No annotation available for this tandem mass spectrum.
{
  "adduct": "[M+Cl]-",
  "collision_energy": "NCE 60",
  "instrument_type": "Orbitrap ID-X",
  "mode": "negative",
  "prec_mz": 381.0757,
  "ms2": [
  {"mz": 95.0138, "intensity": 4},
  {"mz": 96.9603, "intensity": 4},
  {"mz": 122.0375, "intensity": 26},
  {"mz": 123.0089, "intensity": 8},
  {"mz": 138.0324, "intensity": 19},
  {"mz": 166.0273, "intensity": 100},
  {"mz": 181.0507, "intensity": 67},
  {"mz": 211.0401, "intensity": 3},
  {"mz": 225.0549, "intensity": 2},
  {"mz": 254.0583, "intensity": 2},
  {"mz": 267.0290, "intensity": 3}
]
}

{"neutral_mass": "346.1053", "precursor_ion": "C18H18ClO7-", "fragments": "181.0507 C9H9O4-; 166.0273 C8H6O4-; 122.0375 C7H6O2-", "formula": "C18H18O7", "rdbe": "10", "class": "Benzophenones", "groups": "ester; ketone; phenol; methoxy; benzene ring", "smiles": "COC(=O)c1cc(O)cc(OC)c1C(=O)c1c(O)cc(C)cc1OC", "name": "Monomethylsulochrin"}
